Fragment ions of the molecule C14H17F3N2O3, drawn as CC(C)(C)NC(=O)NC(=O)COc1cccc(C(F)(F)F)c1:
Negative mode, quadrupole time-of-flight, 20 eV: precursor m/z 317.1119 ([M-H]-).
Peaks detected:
[218.043, 100] (C9H7F3NO2-); [161.021, 57]; [160.038, 22]; [317.111, 11] (C14H16F3N2O3-); [155.083, 5]; [201.016, 2]
CCS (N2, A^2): 174.8
